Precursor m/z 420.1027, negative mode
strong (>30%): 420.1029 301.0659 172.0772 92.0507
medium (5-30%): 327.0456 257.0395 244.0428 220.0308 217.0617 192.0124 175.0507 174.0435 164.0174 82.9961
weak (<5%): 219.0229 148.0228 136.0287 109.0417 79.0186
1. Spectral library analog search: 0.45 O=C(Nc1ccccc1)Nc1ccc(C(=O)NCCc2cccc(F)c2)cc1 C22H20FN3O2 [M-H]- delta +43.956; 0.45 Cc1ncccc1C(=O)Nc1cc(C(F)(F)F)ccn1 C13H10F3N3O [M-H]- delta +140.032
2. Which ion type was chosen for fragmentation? [M-H]-
3. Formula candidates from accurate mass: C22H19N3O4S (+0.8 ppm), C14H15F4N7O4 (-5.2 ppm), C15H21F5NO5P (+5.3 ppm), C19H23N3O4S2 (-7.2 ppm), C25H21ClFNS (+7.7 ppm); 207 CHNOPSFCl formulas within 10 ppm
4. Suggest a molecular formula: C22H19N3O4S
5. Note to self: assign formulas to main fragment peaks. 327.0456 C16H11N2O4S-, 301.0659 C15H13N2O3S-, 217.0617 C11H9N2O3-, 192.0124 C9H6NO2S-, 175.0507 C9H7N2O2-, 174.0435 C9H6N2O2-, 92.0507 C6H6N-, 82.9961 C4H3S-
6. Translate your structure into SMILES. Cc1oc(-c2cccs2)nc1C(=O)N(CC(=O)Nc1ccccc1)Cc1ccco1
7. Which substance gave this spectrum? 2-{N-[(furan-2-yl)methyl]-1-[5-methyl-2-(thiophen-2-yl)-1,3-oxazol-4-yl]formamido}-N-phenylacetamide
8. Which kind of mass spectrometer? Bruker timsTOF Pro 2
9. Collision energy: 20/40/60 eV combined
10. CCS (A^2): 206.7
